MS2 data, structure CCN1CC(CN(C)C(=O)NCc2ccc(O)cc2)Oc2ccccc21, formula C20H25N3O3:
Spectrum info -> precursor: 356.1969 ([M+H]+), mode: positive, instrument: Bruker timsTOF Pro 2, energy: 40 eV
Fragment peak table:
[77.040  22 / 107.050  407 / 120.046  86 / 136.076  23 / 146.061  64 / 147.069  48 / 148.077  308 / 150.092  144 / 164.108  92 / 174.092  999 / 176.108  906 / 207.150  409 / 233.130  24]
